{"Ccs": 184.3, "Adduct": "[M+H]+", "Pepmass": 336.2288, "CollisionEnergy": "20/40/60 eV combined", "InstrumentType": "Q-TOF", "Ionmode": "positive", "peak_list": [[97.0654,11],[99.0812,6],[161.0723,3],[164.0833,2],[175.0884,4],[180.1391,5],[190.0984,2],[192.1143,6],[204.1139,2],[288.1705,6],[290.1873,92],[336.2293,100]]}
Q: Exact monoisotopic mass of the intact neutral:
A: 335.2209
Q: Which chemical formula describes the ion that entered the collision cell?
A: C18H30N3O3+
Q: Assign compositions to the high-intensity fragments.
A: 290.1873 C16H24N3O2+, 99.0812 C6H11O+, 97.0654 C6H9O+
Q: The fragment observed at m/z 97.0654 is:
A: C6H9O+
Q: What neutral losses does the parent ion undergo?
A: C2H6O (ethanol) to 290.1873
Q: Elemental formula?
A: C18H29N3O3
Q: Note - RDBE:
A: 6
Q: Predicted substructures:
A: ester, tertiary amine, piperidine, imidazole
Q: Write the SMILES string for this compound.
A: CCOC(=O)c1[nH]c(C2CCN(CC3CCOCC3)CC2)nc1C
